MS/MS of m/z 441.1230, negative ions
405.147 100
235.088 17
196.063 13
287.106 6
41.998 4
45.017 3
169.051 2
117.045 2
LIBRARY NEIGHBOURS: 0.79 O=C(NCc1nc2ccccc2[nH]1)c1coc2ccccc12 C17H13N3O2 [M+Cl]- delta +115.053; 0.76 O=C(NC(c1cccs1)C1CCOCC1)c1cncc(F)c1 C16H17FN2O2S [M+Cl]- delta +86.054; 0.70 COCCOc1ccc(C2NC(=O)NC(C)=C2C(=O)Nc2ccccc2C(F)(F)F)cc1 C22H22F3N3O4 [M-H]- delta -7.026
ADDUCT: [M+Cl]-
NEUTRAL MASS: 406.1542
FORMULA: C24H18N6O
GROUPS: amide; benzene ring; pyridine
SMILES: Cc1ccccc1C(=O)Nc1ccc(-c2ccc3nnc(-c4ccccn4)n3n2)cc1
INSTRUMENT: Orbitrap ID-X, MSn scans merged into one pseudo-MS2
COLLISION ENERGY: NCE 15/20/40/60 merged
